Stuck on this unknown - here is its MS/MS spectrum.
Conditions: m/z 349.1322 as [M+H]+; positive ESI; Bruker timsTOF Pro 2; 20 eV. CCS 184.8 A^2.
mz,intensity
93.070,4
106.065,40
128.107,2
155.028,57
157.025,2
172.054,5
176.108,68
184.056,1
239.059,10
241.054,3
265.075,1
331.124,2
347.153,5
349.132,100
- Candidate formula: C18H21ClN2O3
- Putative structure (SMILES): O=C(C1CCN(c2cccc(Cl)c2)C1=O)N1C2CCC1CC(O)C2
